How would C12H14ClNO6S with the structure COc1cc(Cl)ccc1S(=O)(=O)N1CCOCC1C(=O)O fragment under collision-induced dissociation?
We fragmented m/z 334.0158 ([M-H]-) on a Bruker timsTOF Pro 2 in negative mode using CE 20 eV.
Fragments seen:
strong (>30%): 204.973 [C7H6ClO3S-] 257.999 [C10H9ClNO3S-] 334.015 [C12H13ClNO6S-]
medium (5-30%): 141.011 [C7H6ClO-] 141.983 157.007 189.950 220.969 246.000 [C9H9ClNO3S-]
weak (<5%): 190.958 [C6H4ClO3S-] 194.039 213.971
